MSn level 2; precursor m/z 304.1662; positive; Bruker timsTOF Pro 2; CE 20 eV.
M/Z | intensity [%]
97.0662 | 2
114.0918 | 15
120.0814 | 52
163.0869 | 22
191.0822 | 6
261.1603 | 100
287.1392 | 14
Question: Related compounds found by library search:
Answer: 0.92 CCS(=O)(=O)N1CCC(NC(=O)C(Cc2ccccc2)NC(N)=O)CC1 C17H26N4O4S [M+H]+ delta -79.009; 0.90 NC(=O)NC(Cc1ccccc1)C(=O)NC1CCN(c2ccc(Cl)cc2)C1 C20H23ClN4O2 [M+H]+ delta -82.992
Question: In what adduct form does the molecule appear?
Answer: [M+H]+
Question: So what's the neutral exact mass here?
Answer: 303.1583
Question: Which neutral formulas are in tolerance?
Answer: C16H21N3O3 (+2.1 ppm), C11H21F4N3O2 (+6.4 ppm), C16H21F4N (-6.9 ppm), C16H24ClF2N (+7.9 ppm); 20 CHNOPSFCl formulas within 10 ppm
Question: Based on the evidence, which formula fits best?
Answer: C16H21N3O3
Question: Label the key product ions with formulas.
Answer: 287.1392 C16H19N2O3+; 261.1603 C15H21N2O2+; 191.0822 C10H11N2O2+; 163.0869 C9H11N2O+; 120.0814 C8H10N+; 114.0918 C6H12NO+
Question: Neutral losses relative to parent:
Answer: H3N (ammonia) to 287.1392; CHNO (isocyanic acid) to 261.1603
Question: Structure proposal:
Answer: NC(=O)NC(Cc1ccccc1)C(=O)NC1CC2CCC1O2
Question: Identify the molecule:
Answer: 2-(carbamoylamino)-N-{7-oxabicyclo[2.2.1]heptan-2-yl}-3-phenylpropanamide
